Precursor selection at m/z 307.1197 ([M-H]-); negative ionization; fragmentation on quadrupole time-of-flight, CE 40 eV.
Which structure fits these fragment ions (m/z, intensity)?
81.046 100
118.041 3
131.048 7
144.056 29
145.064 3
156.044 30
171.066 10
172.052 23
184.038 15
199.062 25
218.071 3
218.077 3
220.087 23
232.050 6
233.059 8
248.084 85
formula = C17H16N4O2
smiles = c1cccc(C(=O)Nc2cnccc2-n2cc(C)cn2)c1OC
